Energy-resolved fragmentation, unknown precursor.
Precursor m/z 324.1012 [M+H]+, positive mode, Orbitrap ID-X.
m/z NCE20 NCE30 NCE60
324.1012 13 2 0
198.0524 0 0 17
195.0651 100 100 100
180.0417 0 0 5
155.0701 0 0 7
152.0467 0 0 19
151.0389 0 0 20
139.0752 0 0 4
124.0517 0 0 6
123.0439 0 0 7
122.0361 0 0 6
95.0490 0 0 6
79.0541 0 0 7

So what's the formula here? C14H17N3O4S
Canonical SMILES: CCc1nnc(NC(=O)c2cc(OC)c(OC)cc2OC)s1
